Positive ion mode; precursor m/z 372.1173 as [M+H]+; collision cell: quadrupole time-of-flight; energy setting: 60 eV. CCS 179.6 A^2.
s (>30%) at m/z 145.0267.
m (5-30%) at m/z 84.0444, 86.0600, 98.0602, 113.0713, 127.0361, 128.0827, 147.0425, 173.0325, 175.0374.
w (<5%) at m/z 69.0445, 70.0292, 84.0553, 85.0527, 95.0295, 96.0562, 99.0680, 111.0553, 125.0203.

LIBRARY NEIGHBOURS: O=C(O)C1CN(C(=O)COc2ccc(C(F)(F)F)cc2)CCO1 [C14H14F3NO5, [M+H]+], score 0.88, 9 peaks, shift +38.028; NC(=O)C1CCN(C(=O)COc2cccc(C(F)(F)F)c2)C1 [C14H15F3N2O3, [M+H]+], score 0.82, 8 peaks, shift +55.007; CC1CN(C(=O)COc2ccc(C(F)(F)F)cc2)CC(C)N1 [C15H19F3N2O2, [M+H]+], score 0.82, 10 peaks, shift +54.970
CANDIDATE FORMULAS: C17H20F2NO4P (+0.6 ppm), C16H16F3N3O4 (+2.0 ppm), C18H17N3O6 (-4.6 ppm), C15H14FN9S (+6.3 ppm); 112 CHNOPSFCl formulas within 10 ppm
FORMULA: C16H16F3N3O4
FRAGMENTS: 175.0374 C8H6F3O+; 145.0267 C7H4F3+; 98.0602 C5H8NO+
SMILES: n1c(C2CN(C(=O)COc3cccc(C(F)(F)F)c3)CCO2)noc1C
NAME: 1-[2-(5-methyl-1,2,4-oxadiazol-3-yl)morpholin-4-yl]-2-[3-(trifluoromethyl)phenoxy]ethan-1-one
